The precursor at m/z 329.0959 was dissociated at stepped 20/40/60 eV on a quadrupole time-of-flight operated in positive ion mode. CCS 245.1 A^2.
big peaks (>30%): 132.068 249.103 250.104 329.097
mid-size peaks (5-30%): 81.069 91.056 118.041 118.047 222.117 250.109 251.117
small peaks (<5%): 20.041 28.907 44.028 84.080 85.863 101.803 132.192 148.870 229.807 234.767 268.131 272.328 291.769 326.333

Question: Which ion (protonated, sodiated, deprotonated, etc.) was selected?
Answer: [M+H]+
Question: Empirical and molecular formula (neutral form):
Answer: C17H16N2O3S
Question: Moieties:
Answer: amide; benzene ring; indole
Question: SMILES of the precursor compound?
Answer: CS(=O)(=O)Cc1ccc(C(=O)Nc2ccc3[nH]ccc3c2)cc1
Question: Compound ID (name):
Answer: N-(1H-indol-5-yl)-4-(methanesulfonylmethyl)benzamide
